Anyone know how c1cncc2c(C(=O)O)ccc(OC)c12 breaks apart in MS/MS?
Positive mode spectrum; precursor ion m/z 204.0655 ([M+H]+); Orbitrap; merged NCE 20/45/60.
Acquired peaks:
m/z=204.0653; int=100; ion=C11H10NO3+
m/z=189.0419; int=48; ion=C10H7NO3+
m/z=161.0469; int=46; ion=C9H7NO2+
m/z=144.0442; int=47; ion=C9H6NO+
